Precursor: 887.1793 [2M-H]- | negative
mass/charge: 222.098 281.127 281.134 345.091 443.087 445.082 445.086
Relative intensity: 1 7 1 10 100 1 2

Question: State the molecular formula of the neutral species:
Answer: C20H20N4O4S2
Question: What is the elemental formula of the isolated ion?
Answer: C40H39N8O8S4-
Question: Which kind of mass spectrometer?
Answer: Bruker timsTOF Pro 2
Question: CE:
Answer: stepped 20/40/60 eV
Question: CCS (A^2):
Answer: 285.7
